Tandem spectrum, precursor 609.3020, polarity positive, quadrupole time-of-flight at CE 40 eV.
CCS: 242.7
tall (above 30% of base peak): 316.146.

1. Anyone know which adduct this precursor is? [2M+Na]+
2. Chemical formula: C15H23N3OS
